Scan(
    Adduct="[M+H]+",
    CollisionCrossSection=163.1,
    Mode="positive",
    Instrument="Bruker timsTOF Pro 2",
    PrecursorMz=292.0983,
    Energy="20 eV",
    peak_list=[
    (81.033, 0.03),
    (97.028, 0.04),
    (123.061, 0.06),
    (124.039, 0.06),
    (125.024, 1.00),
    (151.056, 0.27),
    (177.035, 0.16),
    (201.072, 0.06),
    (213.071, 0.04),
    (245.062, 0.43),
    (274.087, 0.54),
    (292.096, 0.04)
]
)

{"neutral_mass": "291.0907", "precursor_ion": "C15H15FNO4+", "fragments": "274.087 C15H13FNO3+; 151.056 C9H8FO+; 125.024 C6H5O3+; 124.039 C6H6NO2+; 123.061 C8H8F+; 97.028 C5H5O2+; 81.033 C5H5O+", "neutral_losses": "H2O (water) to 274.087", "formula": "C15H14FNO4", "rdbe": "9", "groups": "carboxylic acid, amide, benzene ring, furan, aryl fluoride", "smiles": "O=C(CCc1cccc(F)c1)NCc1ccc(C(=O)O)o1"}
